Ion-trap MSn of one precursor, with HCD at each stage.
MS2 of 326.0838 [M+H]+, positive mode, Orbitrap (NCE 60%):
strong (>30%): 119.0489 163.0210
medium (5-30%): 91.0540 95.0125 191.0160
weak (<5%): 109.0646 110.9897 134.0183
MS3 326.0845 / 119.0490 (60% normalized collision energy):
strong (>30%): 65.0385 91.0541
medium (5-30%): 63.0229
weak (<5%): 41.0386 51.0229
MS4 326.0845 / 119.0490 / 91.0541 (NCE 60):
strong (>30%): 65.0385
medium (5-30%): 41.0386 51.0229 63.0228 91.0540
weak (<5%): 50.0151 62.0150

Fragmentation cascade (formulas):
C18H16NO3S+, minus C10H9NO2S gives C8H7O+, minus CO gives C7H7+
Formula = C18H15NO3S
Smiles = Cc1ccccc1C(=O)NCc1ccc(C(=O)c2ccco2)s1
